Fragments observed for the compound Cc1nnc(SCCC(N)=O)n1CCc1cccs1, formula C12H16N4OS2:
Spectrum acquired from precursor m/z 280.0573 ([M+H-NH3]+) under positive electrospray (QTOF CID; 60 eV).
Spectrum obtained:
67.054 17, 77.038 47, 85.011 9, 111.027 100, 113.022 3, 116.028 9
